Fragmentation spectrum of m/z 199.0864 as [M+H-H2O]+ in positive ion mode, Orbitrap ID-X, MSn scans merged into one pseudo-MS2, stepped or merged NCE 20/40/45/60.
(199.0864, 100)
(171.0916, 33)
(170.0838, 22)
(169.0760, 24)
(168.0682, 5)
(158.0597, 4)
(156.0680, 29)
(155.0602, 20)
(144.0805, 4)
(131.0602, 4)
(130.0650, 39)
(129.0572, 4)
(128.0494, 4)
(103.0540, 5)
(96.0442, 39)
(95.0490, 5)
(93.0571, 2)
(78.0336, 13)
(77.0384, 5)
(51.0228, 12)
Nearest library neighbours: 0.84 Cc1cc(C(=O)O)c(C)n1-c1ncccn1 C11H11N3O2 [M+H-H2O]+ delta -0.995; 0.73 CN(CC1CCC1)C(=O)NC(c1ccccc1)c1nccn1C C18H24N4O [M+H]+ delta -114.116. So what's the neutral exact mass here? 216.0899. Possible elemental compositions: C12H12N2O2 (-0.9 ppm), C9H16ClF3 (+2.0 ppm), C7H13ClN6 (+3.1 ppm). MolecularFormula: C12H12N2O2. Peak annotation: 171.0916 C11H11N2+, 156.0680 C10H8N2+, 96.0442 C5H6NO+. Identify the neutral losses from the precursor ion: CO (carbon monoxide) to 171.0916. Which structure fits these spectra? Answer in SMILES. Cc1cc(C(=O)O)c(C)n1-c1ccccn1.
